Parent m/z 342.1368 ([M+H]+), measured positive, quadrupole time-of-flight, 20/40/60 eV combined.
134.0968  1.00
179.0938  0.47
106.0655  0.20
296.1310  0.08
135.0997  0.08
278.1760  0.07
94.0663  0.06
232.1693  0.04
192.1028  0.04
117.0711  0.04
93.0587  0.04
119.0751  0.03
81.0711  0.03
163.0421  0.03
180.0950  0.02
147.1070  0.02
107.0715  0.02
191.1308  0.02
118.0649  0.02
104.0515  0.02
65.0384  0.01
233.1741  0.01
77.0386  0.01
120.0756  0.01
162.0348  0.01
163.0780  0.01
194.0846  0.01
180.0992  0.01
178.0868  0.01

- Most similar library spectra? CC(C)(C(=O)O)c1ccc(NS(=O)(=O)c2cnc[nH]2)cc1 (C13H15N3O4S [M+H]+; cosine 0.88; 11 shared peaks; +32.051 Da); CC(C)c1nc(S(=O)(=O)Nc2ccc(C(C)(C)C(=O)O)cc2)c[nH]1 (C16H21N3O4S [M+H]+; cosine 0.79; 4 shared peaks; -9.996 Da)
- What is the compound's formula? C16H23NO5S
- Observed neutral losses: CH2O2 (formic acid (or H2O + CO)) to 296.1310
- Best-matching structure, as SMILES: C1CCC(CS(=O)(=O)Nc2ccc(C(C)(C)C(=O)O)cc2)OC1
